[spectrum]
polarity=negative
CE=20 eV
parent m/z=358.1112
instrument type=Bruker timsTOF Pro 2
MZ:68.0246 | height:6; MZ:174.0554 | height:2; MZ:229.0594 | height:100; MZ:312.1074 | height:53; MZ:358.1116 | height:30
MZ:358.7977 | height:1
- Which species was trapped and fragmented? [M+HCOO]-
- what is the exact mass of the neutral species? 313.1150
- Identify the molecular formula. C13H14F3N5O
- Composition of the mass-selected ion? C14H15F3N5O3-
- Main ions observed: 312.1074 C13H13F3N5O-; 229.0594 C10H8F3N2O-; 68.0246 C2H2N3-
- What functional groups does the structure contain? alcohol; pyridine; pyrrolidine; trifluoromethyl
- SMILES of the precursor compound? OC1(Cn2ccnn2)CCN(c2ccc(C(F)(F)F)cn2)C1
